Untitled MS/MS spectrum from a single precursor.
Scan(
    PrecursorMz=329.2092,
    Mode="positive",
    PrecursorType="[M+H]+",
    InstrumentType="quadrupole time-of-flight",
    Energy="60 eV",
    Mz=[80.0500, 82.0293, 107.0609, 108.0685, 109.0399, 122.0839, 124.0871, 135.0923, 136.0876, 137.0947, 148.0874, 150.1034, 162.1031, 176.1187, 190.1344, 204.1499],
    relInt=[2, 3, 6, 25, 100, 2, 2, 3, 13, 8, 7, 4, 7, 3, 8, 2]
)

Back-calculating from [M+H]+, 329.2092 - 1.0073 yields a neutral mass of 328.2019 Da.
25 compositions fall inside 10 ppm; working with C17H24N6O (+2.3 ppm; RDBE 9).
Major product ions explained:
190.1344 C11H16N3+, loss of C6H9N3O
162.1031 C9H12N3+, loss of C8H13N3O
148.0874 C8H10N3+, loss of C9H15N3O
136.0876 C7H10N3+, loss of C10H15N3O
109.0399 C5H5N2O+, loss of C12H20N4
108.0685 C6H8N2+, loss of C11H17N4O
107.0609 C6H7N2+, loss of C11H18N4O
It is N-{[1-(2,6-dimethylpyrimidin-4-yl)piperidin-4-yl]methyl}-1-methyl-1H-pyrazole-4-carboxamide, C17H24N6O; SMILES string Cc1cc(N2CCC(CNC(=O)c3cnn(C)c3)CC2)nc(C)n1.
